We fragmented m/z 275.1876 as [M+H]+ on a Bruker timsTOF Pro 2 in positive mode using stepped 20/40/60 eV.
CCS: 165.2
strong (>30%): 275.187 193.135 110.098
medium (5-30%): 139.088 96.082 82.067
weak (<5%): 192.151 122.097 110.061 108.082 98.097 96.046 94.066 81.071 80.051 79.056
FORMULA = C15H22N4O
GROUPS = tertiary amine, piperidine, pyrazole
SMILES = Cc1cnn(CC2CCCCN2Cc2cc(C)on2)c1
